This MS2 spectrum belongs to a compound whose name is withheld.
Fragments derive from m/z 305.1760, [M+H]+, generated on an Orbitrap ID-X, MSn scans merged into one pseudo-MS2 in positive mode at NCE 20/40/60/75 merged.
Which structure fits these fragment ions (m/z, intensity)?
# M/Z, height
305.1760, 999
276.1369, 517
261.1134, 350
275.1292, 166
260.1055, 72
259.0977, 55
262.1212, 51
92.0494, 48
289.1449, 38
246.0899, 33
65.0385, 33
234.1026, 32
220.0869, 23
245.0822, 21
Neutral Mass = 304.1688
Formula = C19H20N4
Rdbe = 12
Groups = benzene ring, imidazole
Smiles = CCCc1nc2c(C)cc(-c3nc4ccccc4n3C)cc2[nH]1
